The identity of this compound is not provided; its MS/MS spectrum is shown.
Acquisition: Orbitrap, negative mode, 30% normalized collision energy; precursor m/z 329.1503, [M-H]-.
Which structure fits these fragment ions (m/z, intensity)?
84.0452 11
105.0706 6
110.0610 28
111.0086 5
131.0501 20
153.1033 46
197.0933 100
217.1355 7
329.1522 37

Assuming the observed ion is [M-H]-, M is 329.1503 + 1.0073 = 330.1576 Da.
Tolerance 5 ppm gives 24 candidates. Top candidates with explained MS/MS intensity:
C16H24F2N2OS -0.5 ppm, 100%
C18H22N2O4 -1.2 ppm, 100%
C12H23N6O3P +2.0 ppm, 100%
C11H19FN8O3 +3.5 ppm, 100%
C15H23FN2O5 -4.6 ppm, 100%
Tied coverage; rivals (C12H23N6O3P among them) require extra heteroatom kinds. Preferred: C18H22N2O4, -1.2 ppm, RDBE 9.
Annotated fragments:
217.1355 C13H17N2O-, loss of C5H4O3
197.0933 C9H13N2O3-, loss of C9H8O
153.1033 C8H13N2O-, loss of C10H8O3
131.0501 C9H7O-, loss of C9H14N2O3
110.0610 C6H8NO-, loss of C12H13NO3
105.0706 C8H9-, loss of C10H12N2O4
84.0452 C4H6NO-, loss of C14H15NO3
Which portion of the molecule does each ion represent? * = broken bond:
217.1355 *N1CCN(C(=O)Cc2ccc(C)cc2)CC1
197.0933 *N1CCN(C(=O)C2CC2C(=O)O)CC1
153.1033 *C1CC1C(=O)N1CCN(*)CC1
131.0501 *C(=O)Cc1ccc(C)cc1
We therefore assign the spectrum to Cc1ccc(CC(=O)N2CCN(C(=O)C3CC3C(=O)O)CC2)cc1, a compound of formula C18H22N2O4.
Be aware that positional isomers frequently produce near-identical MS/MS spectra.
